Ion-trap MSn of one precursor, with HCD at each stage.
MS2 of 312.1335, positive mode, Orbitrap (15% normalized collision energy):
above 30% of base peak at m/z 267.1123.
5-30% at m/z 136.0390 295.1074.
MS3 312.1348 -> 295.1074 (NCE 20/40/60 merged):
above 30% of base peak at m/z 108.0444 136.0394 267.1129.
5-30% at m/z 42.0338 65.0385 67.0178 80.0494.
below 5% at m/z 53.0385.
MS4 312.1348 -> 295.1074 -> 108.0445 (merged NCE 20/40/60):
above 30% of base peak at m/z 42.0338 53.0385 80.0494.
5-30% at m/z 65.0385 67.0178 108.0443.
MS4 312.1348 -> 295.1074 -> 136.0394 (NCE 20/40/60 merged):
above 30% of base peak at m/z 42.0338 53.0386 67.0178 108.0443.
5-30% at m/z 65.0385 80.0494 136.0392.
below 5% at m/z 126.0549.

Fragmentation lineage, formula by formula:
C17H18N3O3+ -(H3N)-> C17H15N2O3+ -(C11H9NO2)-> C6H6NO+
C17H18N3O3+ -(H3N)-> C17H15N2O3+ -(C10H9NO)-> C7H6NO2+
- Give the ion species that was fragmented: [M+H]+
- Which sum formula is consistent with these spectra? C17H17N3O3
- Structure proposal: N1(C(=O)c2cc(C)[nH]c(=O)c2)Cc2ccccc2CC1C(N)=O
